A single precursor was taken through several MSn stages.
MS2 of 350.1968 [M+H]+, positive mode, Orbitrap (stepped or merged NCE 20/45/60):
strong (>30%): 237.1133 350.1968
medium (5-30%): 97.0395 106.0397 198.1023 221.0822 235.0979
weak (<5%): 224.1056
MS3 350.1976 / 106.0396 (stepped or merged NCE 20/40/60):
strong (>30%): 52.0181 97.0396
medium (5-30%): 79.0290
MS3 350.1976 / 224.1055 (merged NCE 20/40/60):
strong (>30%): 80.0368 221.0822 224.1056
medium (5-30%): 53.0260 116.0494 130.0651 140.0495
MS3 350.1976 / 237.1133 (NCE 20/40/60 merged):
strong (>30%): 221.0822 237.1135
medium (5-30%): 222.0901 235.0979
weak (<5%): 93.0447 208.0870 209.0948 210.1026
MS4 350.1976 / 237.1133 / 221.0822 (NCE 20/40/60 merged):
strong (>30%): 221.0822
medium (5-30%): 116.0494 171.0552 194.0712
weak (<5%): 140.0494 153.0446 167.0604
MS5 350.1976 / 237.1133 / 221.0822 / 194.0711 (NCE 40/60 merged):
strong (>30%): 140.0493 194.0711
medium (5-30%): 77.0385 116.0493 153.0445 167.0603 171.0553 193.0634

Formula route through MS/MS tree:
C20H24N5O+, minus C7H12NO gives C13H12N4+
C20H24N5O+, minus C6H11NO gives C14H13N4+, minus CH4 gives C13H9N4+, minus CHN gives C12H8N3+
formula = C20H23N5O
name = N-(CYCLOPROPYLMETHYL)-3-{[2-(4-METHYLPHENYL)IMIDAZO[1,2-A]PYRAZIN-3-YL]AMINO}PROPANAMIDE
smiles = Cc1ccc(-c2nc3cnccn3c2NCCC(=O)NCC2CC2)cc1
